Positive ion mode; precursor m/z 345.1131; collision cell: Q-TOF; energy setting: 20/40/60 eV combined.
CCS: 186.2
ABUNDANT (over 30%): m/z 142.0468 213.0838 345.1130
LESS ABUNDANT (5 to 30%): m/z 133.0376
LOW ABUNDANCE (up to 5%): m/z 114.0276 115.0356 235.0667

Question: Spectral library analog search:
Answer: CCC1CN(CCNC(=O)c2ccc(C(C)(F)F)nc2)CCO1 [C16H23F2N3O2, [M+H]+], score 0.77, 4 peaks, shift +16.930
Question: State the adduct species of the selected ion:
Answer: [M+Na]+
Question: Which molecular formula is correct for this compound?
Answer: C15H16F2N4O2
Question: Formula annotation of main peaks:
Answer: 213.0838 C10H11F2N2O+, 142.0468 C7H6F2N+, 133.0376 C5H6N2NaO+
Question: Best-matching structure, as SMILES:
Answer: CN(CC(=O)Nc1cc(F)cc(F)c1)Cc1noc(C2CC2)n1
Question: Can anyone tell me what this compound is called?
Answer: 2-{[(5-cyclopropyl-1,2,4-oxadiazol-3-yl)methyl](methyl)amino}-N-(3,5-difluorophenyl)acetamide
